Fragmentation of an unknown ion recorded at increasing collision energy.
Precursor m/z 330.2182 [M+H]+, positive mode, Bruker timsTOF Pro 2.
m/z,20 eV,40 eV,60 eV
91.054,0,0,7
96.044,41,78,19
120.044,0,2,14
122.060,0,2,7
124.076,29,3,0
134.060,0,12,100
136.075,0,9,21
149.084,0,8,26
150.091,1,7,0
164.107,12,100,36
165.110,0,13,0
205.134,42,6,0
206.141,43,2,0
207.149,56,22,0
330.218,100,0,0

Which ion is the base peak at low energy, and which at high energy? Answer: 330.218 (C19H28N3O2+) and 134.060 (C8H8NO+), respectively.
- Major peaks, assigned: 207.149 C12H19N2O+, 206.141 C12H18N2O+, 205.134 C12H17N2O+, 164.107 C10H14NO+, 149.084 C9H11NO+, 136.075 C8H10NO+, 134.060 C8H8NO+, 124.076 C7H10NO+
- Based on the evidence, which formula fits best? C19H27N3O2
- Structure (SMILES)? CCOc1ccccc1N1CCN(Cc2c(CC)noc2C)CC1
